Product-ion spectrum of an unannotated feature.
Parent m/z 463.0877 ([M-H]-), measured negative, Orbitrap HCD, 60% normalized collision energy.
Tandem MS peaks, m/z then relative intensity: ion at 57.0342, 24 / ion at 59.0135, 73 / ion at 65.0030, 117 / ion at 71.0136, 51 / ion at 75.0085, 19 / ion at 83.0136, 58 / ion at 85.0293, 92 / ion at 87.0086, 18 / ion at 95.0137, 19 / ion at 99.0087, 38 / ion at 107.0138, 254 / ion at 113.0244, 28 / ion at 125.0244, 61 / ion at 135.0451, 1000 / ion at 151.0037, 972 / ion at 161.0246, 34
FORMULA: C21H20O12
NP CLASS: Shikimates and Phenylpropanoids > Flavonoids
SMILES: O=C1CC(c2ccc(O)c(O)c2)Oc2cc(OC3OC(C(=O)O)C(O)C(O)C3O)cc(O)c21
NAME: Eriodictyol 7-O-glucuronide
MAIN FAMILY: Asteraceae
